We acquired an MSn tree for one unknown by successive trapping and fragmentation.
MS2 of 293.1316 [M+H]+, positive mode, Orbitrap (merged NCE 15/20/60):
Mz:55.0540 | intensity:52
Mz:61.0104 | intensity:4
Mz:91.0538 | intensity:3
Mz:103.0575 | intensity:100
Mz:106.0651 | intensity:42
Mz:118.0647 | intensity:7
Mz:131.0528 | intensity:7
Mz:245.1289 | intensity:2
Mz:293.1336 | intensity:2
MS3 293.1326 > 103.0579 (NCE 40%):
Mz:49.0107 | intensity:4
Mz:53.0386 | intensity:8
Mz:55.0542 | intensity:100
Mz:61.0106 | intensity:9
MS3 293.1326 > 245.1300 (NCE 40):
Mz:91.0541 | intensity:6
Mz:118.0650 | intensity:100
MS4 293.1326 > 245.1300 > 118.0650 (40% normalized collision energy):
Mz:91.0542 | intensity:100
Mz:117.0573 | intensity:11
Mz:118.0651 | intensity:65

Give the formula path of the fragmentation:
C15H21N2O2S+ -(C10H10N2O2)-> C5H11S+
C15H21N2O2S+ -(CH4S)-> C14H17N2O2+ -(C6H9NO2)-> C8H8N+
Composition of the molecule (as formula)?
C15H20N2O2S
Translate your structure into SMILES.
CSCC(C)(C)C(=O)N1CC(=O)Nc2ccccc2C1
